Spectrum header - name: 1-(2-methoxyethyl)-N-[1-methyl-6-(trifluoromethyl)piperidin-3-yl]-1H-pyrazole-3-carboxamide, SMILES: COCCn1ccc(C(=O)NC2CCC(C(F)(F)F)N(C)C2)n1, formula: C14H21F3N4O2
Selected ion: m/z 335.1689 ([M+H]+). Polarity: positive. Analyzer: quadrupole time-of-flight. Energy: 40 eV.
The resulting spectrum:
strong (>30%): 166.0843
medium (5-30%): 153.0663
weak (<5%): 95.0244 112.0371 138.0529
